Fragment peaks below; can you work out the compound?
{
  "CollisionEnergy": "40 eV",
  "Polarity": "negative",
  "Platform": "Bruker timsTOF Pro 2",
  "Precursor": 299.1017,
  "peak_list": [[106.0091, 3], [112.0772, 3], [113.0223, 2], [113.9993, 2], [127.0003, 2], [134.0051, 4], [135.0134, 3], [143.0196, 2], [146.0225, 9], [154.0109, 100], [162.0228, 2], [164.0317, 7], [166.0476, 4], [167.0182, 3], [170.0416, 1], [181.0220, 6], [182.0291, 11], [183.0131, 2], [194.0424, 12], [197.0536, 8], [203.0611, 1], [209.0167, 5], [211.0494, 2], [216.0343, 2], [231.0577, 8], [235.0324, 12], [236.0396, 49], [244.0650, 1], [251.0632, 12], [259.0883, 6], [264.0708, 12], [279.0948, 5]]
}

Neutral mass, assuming [M-H]-: 299.1017 + 1.0073 = 300.1090 Da.
Within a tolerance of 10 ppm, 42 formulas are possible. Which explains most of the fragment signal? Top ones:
C9H21FN4O2S2 -0.1 ppm, 86%
C14H15F3N2O2 +1.4 ppm, 89%
C8H17FN4O7 +2.8 ppm, 86%
C17H14F2N2O +5.2 ppm, 85%
Chosen: C14H15F3N2O2. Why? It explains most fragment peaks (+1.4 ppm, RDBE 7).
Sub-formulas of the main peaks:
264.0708 C13H10F2N2O2-, loss of CH4F
251.0632 C12H9F2N2O2-, loss of C2H5F
235.0324 C11H5F2N2O2-, loss of C3H9F
231.0577 C12H8FN2O2-, loss of C2H6F2
197.0536 C9H7F2N2O-, loss of C5H7FO
154.0109 C7H2F2NO-, loss of C7H12FNO
146.0225 C6H3F3N-, loss of C8H11NO2
Candidate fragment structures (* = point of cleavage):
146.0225 *Nc1ccc(F)c(F)c1F
We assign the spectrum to 2-(1-cyclobutyl-N-methylformamido)-N-(2,3,4-trifluorophenyl)acetamide, formula C14H15F3N2O2, SMILES CN(CC(=O)Nc1ccc(F)c(F)c1F)C(=O)C1CCC1.
